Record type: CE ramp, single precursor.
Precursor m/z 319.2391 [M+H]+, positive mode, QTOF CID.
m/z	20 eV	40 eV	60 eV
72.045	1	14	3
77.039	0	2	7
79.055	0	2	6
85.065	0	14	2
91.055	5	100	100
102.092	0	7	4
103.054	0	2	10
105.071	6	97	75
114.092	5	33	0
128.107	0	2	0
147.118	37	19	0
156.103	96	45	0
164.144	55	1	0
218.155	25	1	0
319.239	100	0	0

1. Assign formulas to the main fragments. 218.155 C14H20NO+; 164.144 C11H18N+; 156.103 C8H14NO2+; 147.118 C11H15+; 114.092 C6H12NO+; 105.071 C8H9+; 103.054 C8H7+; 85.065 C5H9O+
2. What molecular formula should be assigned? C19H30N2O2
3. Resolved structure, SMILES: CC(NC(=O)CCNC(=O)C(C)(C)C)C(C)(C)c1ccccc1
